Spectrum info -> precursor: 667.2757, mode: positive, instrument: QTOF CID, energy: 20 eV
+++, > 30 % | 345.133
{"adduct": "[2M+Na]+", "neutral_mass": "322.1430", "formula": "C18H18N4O2", "fragments": "345.133 C18H18N4NaO2+"}
